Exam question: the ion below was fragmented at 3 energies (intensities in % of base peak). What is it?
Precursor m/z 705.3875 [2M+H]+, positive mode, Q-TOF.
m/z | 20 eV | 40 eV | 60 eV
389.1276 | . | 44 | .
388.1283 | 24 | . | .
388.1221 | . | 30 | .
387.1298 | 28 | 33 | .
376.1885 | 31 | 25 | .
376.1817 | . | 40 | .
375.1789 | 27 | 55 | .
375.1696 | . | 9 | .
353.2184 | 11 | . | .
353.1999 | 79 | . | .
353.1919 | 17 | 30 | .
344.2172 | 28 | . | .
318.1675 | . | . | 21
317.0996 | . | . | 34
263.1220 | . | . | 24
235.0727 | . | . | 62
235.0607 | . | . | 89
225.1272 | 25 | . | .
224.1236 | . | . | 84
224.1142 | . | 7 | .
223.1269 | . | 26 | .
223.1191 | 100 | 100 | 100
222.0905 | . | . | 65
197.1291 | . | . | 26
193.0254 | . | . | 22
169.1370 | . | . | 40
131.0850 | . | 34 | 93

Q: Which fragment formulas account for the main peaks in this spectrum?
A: 223.1191 C10H15N4O2+, 131.0850 C10H11+
Q: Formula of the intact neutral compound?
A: C20H24N4O2
Q: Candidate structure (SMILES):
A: O=C(c1cn(C2CCOC2)nn1)N(C1CC1)C1CCCc2ccccc21
Q: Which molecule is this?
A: N-cyclopropyl-1-(oxolan-3-yl)-N-(1,2,3,4-tetrahydronaphthalen-1-yl)-1H-1,2,3-triazole-4-carboxamide
